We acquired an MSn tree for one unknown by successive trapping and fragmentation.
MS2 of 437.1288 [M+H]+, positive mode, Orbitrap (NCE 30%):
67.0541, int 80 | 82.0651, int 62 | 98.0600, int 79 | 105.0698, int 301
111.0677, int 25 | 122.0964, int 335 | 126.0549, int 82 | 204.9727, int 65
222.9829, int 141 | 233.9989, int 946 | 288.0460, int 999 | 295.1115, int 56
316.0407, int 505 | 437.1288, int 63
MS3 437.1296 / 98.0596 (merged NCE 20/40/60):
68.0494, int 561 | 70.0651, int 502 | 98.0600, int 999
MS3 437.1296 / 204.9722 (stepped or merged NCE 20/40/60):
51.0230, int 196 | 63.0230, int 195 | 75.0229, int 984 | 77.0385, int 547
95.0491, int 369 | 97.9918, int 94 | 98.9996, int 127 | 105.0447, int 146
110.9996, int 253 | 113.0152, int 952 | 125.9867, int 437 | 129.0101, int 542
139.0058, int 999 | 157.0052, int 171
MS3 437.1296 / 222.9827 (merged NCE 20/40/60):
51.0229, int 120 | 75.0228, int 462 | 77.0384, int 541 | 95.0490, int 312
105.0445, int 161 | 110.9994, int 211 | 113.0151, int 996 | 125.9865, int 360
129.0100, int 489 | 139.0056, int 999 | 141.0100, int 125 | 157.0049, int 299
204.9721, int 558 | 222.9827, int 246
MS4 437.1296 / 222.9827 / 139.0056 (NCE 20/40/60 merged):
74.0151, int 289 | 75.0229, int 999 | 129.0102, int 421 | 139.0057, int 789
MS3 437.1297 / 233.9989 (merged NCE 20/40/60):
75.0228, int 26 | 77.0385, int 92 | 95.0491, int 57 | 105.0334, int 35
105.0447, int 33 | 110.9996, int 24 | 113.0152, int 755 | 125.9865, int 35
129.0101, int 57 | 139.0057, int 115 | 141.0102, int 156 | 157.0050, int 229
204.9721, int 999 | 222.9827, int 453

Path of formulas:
C21H26ClN2O4S+, minus C16H18ClNO3S gives C5H8NO+
C21H26ClN2O4S+, minus C14H20N2O gives C7H6ClO3S+
C21H26ClN2O4S+, minus C13H17NO gives C8H9ClNO3S+
Formula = C21H25ClN2O4S
Smiles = COc1ccc(Cl)cc1S(=O)(=O)N1CCC(C(=O)NCCc2ccccc2)CC1
